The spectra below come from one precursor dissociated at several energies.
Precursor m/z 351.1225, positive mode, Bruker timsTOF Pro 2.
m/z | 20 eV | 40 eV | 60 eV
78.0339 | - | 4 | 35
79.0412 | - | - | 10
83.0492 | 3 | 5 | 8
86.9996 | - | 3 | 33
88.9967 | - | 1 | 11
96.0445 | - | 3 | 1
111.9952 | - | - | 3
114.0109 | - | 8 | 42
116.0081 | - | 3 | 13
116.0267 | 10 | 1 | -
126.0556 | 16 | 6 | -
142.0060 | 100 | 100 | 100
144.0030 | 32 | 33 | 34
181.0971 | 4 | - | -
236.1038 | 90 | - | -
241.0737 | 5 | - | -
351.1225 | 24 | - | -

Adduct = [M+H]+
Fragments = 236.1038 C11H14N3O3+, 142.0060 C6H5ClNO+, 126.0556 C6H8NO2+, 114.0109 C5H5ClN+, 78.0339 C5H4N+
Formula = C16H19ClN4O3
Smiles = Cn1cc(Cl)cc1C(=O)NCC1CCOC1c1nc(C2CC2)no1
